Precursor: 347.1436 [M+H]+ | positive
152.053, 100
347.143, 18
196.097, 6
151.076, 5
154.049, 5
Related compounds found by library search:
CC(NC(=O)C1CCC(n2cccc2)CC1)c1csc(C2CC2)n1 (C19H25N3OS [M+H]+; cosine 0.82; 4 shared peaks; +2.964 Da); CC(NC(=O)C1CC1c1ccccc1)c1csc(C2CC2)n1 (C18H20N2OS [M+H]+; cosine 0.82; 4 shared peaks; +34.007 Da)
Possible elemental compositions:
C18H22N2O3S (+3.5 ppm), C13H23ClN6OS (+6.0 ppm), C11H23FN2O9 (-7.0 ppm), C11H19FN8O2S (+8.0 ppm); 77 CHNOPSFCl formulas within 10 ppm
MolecularFormula:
C18H22N2O3S
Q: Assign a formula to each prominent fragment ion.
196.097 C10H14NO3+; 152.053 C8H10NS+; 151.076 C9H11O2+
Anyone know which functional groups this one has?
amide, methoxy, benzene ring, thiazole
Can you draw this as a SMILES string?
COc1ccc(CC(=O)NC2(c3nccs3)CCCC2)cc1OC
MS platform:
Bruker timsTOF Pro 2
CE:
20 eV
CCS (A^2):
181.1
